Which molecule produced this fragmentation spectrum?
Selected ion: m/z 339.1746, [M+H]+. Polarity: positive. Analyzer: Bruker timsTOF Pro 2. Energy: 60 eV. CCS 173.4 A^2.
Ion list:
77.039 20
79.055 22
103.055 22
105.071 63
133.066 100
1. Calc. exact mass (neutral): 338.1664
2. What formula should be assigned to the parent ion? C17H27N2O3S+
3. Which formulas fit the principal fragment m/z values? 133.066 C9H9O+; 105.071 C8H9+; 103.055 C8H7+; 79.055 C6H7+; 77.039 C6H5+
4. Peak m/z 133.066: C9H9O+
5. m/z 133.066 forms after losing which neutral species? C8H18N2O2S
6. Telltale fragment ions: 77.039 = phenyl
7. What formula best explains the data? C17H26N2O3S
8. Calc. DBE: 6
9. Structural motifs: tertiary amine; sulfonamide; benzene ring; piperidine
10. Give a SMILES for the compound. CS(=O)(=O)NCCC1CCCCN1Cc1cccc2c1OCC2
11. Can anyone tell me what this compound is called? N-(2-{1-[(2,3-dihydro-1-benzofuran-7-yl)methyl]piperidin-2-yl}ethyl)methanesulfonamide
